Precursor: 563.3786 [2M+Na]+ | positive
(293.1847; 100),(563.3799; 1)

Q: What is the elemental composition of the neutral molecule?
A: C14H26N2O3
Q: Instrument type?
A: Bruker timsTOF Pro 2
Q: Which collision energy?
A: 20 eV
Q: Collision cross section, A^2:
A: 241.1
